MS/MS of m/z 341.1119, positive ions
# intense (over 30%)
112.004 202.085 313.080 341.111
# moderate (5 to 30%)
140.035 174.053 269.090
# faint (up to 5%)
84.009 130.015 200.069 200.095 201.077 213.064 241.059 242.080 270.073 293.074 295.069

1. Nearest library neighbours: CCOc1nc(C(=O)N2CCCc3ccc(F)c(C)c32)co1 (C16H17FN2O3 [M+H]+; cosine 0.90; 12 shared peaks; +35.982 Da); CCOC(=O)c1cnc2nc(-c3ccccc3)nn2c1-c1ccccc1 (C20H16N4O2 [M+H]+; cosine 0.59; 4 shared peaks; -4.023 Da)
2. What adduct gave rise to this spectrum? [M+H]+
3. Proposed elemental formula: C16H15F3N2O3
4. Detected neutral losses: C2H4 (ethylene) to 313.080
5. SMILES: CCOc1nc(C(=O)N2CCCc3c2cccc3C(F)(F)F)co1
6. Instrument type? Bruker timsTOF Pro 2
7. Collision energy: stepped 20/40/60 eV
8. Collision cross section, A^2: 172.8
